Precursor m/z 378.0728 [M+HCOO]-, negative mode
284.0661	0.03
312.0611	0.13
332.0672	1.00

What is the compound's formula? C16H13F2N3OS
Major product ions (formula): 332.0672 C16H12F2N3OS-; 312.0611 C16H11FN3OS-
Which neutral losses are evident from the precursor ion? CH2O2 (formic acid from the adduct) to 332.0672
Propose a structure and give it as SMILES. Cn1nc(-c2cccs2)cc1C(=O)NCc1ccc(F)cc1F
Instrument: Orbitrap ID-X
Collision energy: 15% (normalized)
